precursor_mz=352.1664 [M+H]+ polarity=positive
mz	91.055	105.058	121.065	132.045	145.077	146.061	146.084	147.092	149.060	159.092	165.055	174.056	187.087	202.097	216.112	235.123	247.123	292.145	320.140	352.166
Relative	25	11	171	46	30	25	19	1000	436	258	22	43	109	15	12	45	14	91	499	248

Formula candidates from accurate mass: C20H21N3O3 (+2.4 ppm), C20H21F4N (-5.4 ppm), C11H24F3N3O6 (-7.4 ppm), C10H25N9OS2 (-9.2 ppm); 51 CHNOPSFCl formulas within 10 ppm. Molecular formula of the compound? C20H21N3O3. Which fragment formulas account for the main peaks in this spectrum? 320.140 C19H18N3O2+; 149.060 C9H9O2+; 147.092 C9H11N2+. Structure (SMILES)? COC(=O)c1ccc(CNC(=O)Cn2cnc3cc(C)c(C)cc32)cc1. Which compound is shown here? methyl 4-{[2-(5,6-dimethyl-1H-1,3-benzodiazol-1-yl)acetamido]methyl}benzoate. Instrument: Bruker timsTOF Pro 2. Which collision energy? 40 eV. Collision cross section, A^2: 187.7.
